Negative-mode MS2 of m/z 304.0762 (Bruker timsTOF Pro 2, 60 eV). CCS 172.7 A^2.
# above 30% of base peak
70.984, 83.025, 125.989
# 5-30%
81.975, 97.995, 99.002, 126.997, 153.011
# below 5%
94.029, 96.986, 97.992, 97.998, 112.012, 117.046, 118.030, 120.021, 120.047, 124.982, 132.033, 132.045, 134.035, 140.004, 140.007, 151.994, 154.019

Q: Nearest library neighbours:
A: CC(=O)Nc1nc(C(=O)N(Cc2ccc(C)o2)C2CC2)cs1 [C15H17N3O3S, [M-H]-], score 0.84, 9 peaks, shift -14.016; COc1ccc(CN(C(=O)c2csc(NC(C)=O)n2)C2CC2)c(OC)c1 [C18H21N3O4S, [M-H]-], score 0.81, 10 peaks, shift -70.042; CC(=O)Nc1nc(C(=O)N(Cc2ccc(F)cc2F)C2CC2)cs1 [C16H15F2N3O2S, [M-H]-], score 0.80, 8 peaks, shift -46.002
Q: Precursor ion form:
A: [M-H]-
Q: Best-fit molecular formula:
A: C14H15N3O3S
Q: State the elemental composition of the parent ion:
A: C14H14N3O3S-
Q: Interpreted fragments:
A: 153.011 C6H5N2OS-, 126.997 C4H3N2OS-, 125.989 C4H2N2OS-, 118.030 C7H4NO-, 99.002 C3H3N2S-, 97.995 C3H2N2S-, 81.975 C3NS-
Q: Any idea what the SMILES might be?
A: C1CC1N(Cc1ccco1)C(=O)c1csc(NC(C)=O)n1
